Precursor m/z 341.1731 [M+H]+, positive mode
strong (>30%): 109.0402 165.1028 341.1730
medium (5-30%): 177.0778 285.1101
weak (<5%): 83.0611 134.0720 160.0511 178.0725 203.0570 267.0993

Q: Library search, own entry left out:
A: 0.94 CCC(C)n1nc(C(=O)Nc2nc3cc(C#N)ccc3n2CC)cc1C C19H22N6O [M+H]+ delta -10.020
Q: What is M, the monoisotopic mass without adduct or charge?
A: 340.1648
Q: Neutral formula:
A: C17H20N6O2
Q: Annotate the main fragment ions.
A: 285.1101 C13H13N6O2+, 177.0778 C8H9N4O+, 165.1028 C9H13N2O+, 160.0511 C8H6N3O+, 109.0402 C5H5N2O+
Q: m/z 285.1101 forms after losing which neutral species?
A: C4H8
Q: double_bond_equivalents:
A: 11
Q: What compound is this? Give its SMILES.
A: CCC(C)n1nc(C(=O)Nc2nc3cc(C(N)=O)ccc3[nH]2)cc1C
Q: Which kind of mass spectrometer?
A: Bruker timsTOF Pro 2
Q: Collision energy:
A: 20/40/60 eV combined
Q: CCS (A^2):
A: 193.0
